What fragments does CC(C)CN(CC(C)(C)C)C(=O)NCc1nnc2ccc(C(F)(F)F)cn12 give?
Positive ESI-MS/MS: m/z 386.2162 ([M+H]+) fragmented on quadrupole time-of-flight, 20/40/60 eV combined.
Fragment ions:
intense, above 30% of base peak: m/z 243.050	386.218
moderate, 5-30%: m/z 141.027	188.044	200.044
faint, below 5%: m/z 144.176	146.022	161.033
